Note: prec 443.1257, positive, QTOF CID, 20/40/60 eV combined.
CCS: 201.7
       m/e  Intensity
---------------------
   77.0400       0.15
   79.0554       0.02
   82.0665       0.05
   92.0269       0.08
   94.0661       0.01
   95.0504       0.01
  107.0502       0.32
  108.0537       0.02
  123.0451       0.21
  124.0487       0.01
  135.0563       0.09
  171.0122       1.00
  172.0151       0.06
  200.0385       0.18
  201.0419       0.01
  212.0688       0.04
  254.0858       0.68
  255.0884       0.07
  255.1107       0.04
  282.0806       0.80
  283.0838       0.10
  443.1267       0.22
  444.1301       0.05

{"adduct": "[M+H]+", "formula": "C20H21F3N2O4S", "smiles": "COc1ccc(S(=O)(=O)N2CCC(C(=O)Nc3ccc(C(F)(F)F)cc3)CC2)cc1"}
